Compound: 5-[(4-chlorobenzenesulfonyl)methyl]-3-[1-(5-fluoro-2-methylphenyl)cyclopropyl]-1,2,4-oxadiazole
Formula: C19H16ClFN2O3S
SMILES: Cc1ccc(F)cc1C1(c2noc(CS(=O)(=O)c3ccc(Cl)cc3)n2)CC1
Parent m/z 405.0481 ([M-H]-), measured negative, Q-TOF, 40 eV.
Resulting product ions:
174.963 1.00 [C6H4ClO2S-]; 111.001 0.30 [C6H4Cl-]; 405.049 0.04 [C19H15ClFN2O3S-]; 214.957 0.04; 213.974 0.03; 126.995 0.03; 130.029 0.02
CCS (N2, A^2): 191.0
